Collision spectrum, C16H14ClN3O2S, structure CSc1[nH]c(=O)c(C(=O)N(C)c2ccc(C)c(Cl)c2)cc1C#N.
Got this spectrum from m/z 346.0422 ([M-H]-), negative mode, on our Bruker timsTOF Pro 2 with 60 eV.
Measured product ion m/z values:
81.976;26.1 89.015;37.5(C5HN2-) 89.999;57.9 90.023;100.0 93.977;26.5 117.010;97.2(C6HN2O-) 119.026;98.2 120.988;78.9 132.033;5.4 136.010;15.5(C6H4N2S-) 144.019;14.9(C7H2N3O-) 147.975;10.7
Ion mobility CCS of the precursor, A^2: 180.9
